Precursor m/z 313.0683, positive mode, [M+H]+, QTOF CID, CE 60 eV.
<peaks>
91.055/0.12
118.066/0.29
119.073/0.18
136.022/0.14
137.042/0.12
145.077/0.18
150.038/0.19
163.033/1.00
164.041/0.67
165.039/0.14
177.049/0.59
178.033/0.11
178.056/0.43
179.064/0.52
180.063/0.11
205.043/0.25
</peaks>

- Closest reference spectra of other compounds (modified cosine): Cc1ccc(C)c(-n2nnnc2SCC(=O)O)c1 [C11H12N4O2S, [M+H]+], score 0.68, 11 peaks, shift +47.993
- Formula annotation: C13H16N2O3S2
- What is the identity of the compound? N-(4,7-dimethyl-1,3-benzothiazol-2-yl)-2-(ethanesulfonyl)acetamide
- Translate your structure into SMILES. CCS(=O)(=O)CC(=O)Nc1nc2c(C)ccc(C)c2s1
